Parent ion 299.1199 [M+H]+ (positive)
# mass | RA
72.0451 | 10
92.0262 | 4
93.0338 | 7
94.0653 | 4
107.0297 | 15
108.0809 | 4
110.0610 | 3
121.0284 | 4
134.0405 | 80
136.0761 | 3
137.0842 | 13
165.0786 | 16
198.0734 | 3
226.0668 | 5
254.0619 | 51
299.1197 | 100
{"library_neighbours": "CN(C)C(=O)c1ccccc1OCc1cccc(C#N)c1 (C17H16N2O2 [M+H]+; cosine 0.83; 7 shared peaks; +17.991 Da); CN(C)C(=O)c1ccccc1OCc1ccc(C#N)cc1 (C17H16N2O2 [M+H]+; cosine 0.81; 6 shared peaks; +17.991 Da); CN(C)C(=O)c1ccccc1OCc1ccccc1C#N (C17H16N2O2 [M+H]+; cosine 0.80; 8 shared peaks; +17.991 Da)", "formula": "C17H15FN2O2", "fragments": "254.0619 C15H9FNO2+; 165.0786 C9H11NO2+; 134.0405 C8H5FN+", "smiles": "c1(COc2ccc(C(=O)N(C)C)cc2)ccc(F)cc1C#N", "name": "4-[(2-cyano-4-fluorophenyl)methoxy]-N,N-dimethylbenzamide", "instrument": "Bruker timsTOF Pro 2", "collision_energy": "stepped 20/40/60 eV", "ccs": "164.7"}
